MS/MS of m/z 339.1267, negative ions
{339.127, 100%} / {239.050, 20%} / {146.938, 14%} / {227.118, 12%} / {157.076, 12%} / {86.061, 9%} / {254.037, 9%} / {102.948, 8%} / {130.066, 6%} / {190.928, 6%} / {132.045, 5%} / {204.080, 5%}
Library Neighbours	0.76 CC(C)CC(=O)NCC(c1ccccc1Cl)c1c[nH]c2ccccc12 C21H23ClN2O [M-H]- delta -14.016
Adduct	[M-H]-
Formula	C20H21ClN2O
Rdbe	11
Class	Indoles
Groups	amide, benzene ring, indole, aryl chloride
Smiles	c1(C(CNC(=O)C(C)C)c2ccccc2Cl)c[nH]c2ccccc12
Name	N-[2-(2-chlorophenyl)-2-(1H-indol-3-yl)ethyl]-2-methylpropanamide
Instrument	Orbitrap ID-X
Collision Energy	stepped or merged NCE 20/30/60
